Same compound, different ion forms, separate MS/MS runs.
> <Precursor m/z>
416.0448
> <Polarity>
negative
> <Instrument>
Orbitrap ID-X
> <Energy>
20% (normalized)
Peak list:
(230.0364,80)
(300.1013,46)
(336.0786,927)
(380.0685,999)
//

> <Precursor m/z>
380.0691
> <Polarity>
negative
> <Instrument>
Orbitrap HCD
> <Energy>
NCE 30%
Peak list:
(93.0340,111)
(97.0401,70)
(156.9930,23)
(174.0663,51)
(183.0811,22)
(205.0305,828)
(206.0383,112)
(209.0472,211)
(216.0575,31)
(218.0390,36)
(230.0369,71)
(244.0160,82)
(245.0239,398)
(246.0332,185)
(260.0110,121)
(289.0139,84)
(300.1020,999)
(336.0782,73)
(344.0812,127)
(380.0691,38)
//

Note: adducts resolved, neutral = 381.0754 from 416.0448 as [M+Cl]-, 381.0764 from 380.0691 as [M-H]-.
Which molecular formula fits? C21H16ClNO4. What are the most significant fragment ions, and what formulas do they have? from the [M+Cl]- precursor, 380.0685 C21H15ClNO4-; 336.0786 C20H15ClNO2-; 300.1013 C20H14NO2-. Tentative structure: O=C(Nc1ccc(Cl)c(C(=O)O)c1)c1ccc(OCc2ccccc2)cc1.
